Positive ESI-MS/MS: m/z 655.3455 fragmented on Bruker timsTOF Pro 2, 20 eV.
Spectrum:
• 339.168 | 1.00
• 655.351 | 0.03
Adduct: [2M+Na]+
Formula: C18H24N2O3
Fragments: 339.168 C18H24N2NaO3+
